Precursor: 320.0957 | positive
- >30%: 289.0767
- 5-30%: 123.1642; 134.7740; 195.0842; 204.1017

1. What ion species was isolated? [M+H]+
2. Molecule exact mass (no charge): 319.0878
3. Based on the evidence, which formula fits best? C16H17NO4S
4. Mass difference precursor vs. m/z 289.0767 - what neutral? CH3O
5. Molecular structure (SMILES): c1(C)cc(OCC(=O)O)ccc1NC(=O)c1sc(C)cc1C
6. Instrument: Bruker timsTOF Pro 2
7. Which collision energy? stepped 20/40/60 eV
8. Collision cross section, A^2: 264.4
